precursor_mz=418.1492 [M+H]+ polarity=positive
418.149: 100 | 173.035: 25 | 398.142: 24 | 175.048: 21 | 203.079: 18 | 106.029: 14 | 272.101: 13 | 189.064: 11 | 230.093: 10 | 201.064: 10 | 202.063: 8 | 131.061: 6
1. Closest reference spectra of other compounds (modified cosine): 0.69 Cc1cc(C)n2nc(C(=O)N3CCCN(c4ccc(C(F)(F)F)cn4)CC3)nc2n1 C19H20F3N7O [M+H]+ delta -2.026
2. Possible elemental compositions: C20H18F3N5O2 (+1.6 ppm), C22H24FNO4S (+2.2 ppm), C23H17F2N5O (+4.3 ppm), C16H29F2NO5S2 (-8.6 ppm), C20H24FN5S2 (-9.1 ppm); 154 CHNOPSFCl formulas within 10 ppm
3. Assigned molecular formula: C20H18F3N5O2
4. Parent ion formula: C20H19F3N5O2+
5. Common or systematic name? 1-[5-(pyridin-3-yl)-1,2-oxazole-3-carbonyl]-4-[5-(trifluoromethyl)pyridin-2-yl]-1,4-diazepane
6. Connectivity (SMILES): C1CN(C(=O)c2cc(-c3cccnc3)on2)CCCN1c1ccc(C(F)(F)F)cn1
7. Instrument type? Bruker timsTOF Pro 2
8. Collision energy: stepped 20/40/60 eV
9. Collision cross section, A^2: 194.2
